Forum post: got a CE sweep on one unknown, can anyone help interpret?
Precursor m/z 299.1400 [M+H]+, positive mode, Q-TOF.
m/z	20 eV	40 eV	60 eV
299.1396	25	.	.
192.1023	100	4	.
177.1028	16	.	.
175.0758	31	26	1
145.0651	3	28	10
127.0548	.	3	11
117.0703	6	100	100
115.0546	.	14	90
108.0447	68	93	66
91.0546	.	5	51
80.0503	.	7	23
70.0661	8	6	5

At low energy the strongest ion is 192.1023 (C11H14NO2+), but at high energy 117.0703 (C9H9+) outgrows it.
Peak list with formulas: 192.1023 C11H14NO2+, 177.1028 C10H13N2O+, 175.0758 C11H11O2+, 145.0651 C10H9O+, 127.0548 C10H7+, 117.0703 C9H9+, 115.0546 C9H7+, 108.0447 C6H6NO+. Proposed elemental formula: C17H18N2O3. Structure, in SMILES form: Cc1cc[nH]c1C(=O)N1CCCC1c1ccc2c(c1)OCO2.
